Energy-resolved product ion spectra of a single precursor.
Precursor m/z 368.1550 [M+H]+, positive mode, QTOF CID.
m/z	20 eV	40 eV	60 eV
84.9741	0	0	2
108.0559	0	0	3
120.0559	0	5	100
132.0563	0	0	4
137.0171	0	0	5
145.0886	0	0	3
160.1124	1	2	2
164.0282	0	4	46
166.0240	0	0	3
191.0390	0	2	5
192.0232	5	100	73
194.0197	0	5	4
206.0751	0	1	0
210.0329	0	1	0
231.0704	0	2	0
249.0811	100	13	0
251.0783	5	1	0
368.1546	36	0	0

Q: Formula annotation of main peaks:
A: 249.0811 C11H13N4OS+, 192.0232 C8H6N3OS+, 164.0282 C7H6N3S+
Q: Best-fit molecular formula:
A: C19H21N5OS
Q: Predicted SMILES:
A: CC(CNC(=O)c1csc(-c2cnn(C)c2)n1)N1CCc2ccccc21
